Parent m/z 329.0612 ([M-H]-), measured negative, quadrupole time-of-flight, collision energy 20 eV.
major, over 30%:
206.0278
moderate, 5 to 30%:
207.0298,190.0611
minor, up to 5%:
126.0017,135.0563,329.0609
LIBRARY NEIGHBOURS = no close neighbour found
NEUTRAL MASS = 330.0674
CANDIDATE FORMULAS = C10H20Cl2N4O2S (+0.2 ppm), C16H14N2O4S (+3.2 ppm), C8H10F4N6O4 (-4.5 ppm), C13H18ClF3O2S (+5.0 ppm), C19H8F2N4 (-9.8 ppm); 96 CHNOPSFCl formulas within 10 ppm
FORMULA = C16H14N2O4S
NAME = N2,N5-bis[(furan-2-yl)methyl]thiophene-2,5-dicarboxamide
SMILES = C(NC(=O)c1ccc(C(=O)NCc2ccco2)s1)c1ccco1
